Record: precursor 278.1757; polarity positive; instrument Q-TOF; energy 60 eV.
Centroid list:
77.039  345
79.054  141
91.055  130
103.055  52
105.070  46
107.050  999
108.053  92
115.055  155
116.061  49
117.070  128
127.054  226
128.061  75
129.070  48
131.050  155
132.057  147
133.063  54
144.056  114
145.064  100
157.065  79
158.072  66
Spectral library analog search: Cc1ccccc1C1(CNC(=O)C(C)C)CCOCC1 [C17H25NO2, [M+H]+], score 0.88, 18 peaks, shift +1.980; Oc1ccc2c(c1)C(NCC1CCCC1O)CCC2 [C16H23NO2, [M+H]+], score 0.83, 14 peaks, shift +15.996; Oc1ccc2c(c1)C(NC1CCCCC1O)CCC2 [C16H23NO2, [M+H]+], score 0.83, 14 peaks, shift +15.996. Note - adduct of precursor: [M+H]+. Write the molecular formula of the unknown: C16H23NO3. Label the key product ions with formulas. 132.057 C9H8O+; 131.050 C9H7O+; 127.054 C10H7+; 115.055 C9H7+; 107.050 C7H7O+; 91.055 C7H7+; 79.054 C6H7+; 77.039 C6H5+. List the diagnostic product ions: 77.039 = phenyl. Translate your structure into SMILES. CCOc1ccc(C2(CNC(C)=O)CCOCC2)cc1. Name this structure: N-{[4-(4-ethoxyphenyl)oxan-4-yl]methyl}acetamide.
